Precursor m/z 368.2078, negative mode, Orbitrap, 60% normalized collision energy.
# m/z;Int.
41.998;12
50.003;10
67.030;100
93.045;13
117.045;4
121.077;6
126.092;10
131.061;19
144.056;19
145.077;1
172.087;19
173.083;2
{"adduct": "[M-H]-", "neutral_mass": "369.2165", "precursor_ion": "C20H26N5O2-", "fragments": "144.056 C8H6N3-, 131.061 C8H7N2-, 67.030 C3H3N2-", "formula": "C20H27N5O2", "rdbe": "10", "smiles": "CC(CC(=O)NCc1cccnc1-n1ccnc1)NC(=O)C1CCCCC1"}
